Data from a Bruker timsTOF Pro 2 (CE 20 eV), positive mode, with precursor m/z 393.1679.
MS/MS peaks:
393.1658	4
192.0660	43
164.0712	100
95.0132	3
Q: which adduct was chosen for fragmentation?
[M+H]+
Anyone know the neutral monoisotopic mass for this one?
392.1597
Write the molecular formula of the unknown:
C20H20N6O3
Main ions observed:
192.0660 C10H10NO3+, 164.0712 C9H10NO2+
Can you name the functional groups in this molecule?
amide; benzene ring; pyrrolidine; furan
Canonical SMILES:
C(=O)(Nc1cccc(-c2nnnn2C2CC2)c1)C1CCCN1C(=O)c1ccco1
